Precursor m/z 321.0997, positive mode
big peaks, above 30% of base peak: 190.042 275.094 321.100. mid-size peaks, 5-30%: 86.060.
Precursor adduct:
[M+H]+
Give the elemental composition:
C14H13FN4O4
Annotate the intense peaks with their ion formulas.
275.094 C13H12FN4O2+; 190.042 C9H5FN3O+; 86.060 C4H8NO+
Neutral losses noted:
CH2O2 (formic acid (or H2O + CO)) to 275.094
Known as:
4-[2-(4-fluorophenyl)-2H-1,2,3-triazole-4-carbonyl]morpholine-2-carboxylic acid
Output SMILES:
c1cc(-n2ncc(C(=O)N3CCOC(C(=O)O)C3)n2)ccc1F
Instrument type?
Bruker timsTOF Pro 2
CE:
20 eV
Collision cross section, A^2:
170.5
